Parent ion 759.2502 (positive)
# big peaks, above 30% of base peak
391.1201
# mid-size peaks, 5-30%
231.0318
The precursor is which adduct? [2M+Na]+
Which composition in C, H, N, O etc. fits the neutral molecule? C19H20N4O2S
Which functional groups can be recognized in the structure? amide; benzene ring; pyrazole; thiazole
Structure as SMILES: Cn1cc(-c2nc(C(=O)NC3CC(C)(C)Oc4ccccc43)cs2)cn1
Instrument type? Bruker timsTOF Pro 2
Which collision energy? 60 eV
CCS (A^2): 283.1
